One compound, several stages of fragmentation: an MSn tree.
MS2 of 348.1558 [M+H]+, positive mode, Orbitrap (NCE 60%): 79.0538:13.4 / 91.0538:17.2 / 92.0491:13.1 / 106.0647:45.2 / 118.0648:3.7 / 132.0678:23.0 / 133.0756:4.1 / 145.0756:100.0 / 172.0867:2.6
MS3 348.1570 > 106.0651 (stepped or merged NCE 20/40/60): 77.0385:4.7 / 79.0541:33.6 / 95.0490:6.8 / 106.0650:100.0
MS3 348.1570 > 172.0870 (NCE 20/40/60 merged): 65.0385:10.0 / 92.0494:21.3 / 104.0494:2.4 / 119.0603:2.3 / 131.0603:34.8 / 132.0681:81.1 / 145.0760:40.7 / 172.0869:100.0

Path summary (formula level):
C18H18N7O+ -(C11H10N6O)-> C7H8N+
C18H18N7O+ -(C8H8N4O)-> C10H10N3+
Molecular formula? C18H17N7O. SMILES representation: O=C(NCCc1nc2ccccc2[nH]1)C(c1ccccc1)n1cnnn1.
